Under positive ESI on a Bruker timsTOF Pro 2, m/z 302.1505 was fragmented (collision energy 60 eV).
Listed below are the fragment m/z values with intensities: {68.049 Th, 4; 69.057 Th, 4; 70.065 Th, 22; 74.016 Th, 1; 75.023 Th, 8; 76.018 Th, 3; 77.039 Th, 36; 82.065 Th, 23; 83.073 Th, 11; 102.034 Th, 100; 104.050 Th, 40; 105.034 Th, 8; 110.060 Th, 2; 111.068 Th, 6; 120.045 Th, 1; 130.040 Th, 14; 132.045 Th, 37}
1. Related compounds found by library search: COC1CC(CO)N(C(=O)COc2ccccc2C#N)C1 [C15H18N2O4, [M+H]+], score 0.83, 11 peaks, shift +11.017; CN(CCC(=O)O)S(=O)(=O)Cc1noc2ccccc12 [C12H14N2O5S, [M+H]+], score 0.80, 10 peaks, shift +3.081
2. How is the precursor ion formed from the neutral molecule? [M+H]+
3. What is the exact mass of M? 301.1426
4. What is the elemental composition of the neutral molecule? C16H19N3O3
5. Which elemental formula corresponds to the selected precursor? C16H20N3O3+
6. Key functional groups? amide; nitrile; benzene ring; pyrrolidine
7. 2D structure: CN(C)C(=O)C1CCCN1C(=O)COc1ccccc1C#N
